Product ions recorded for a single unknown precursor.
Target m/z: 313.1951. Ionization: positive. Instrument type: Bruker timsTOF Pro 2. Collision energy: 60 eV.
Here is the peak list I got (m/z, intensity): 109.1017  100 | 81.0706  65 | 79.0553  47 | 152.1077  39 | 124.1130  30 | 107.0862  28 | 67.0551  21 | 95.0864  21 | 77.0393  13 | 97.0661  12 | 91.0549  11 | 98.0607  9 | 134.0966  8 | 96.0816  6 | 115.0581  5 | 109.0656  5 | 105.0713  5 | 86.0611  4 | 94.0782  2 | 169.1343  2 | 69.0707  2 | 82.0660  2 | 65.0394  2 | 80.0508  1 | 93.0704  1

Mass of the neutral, [M+H]+ basis: 313.1951 - 1.0073 = 312.1878 Da
Of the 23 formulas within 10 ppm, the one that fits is C16H28N2O2S (+2.2 ppm, RDBE 4).
Top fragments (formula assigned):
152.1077 C9H14NO+, loss of C7H15NOS
124.1130 C8H14N+, loss of C8H15NO2S
109.1017 C8H13+, loss of C8H16N2O2S
81.0706 C6H9+, loss of C10H20N2O2S
79.0553 C6H7+, loss of C10H22N2O2S
Suggested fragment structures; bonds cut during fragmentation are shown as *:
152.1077 *C(=O)N1CCC2CCCCC21
124.1130 *N1CCC2CCCCC21
109.1017 *CCC1CCCCC1*
81.0706 *C1CCCCC1*
Annotated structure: N-{[4-(methylsulfanyl)oxan-4-yl]methyl}-octahydro-1H-indole-1-carboxamide (C16H28N2O2S), CSC1(CNC(=O)N2CCC3CCCCC32)CCOCC1
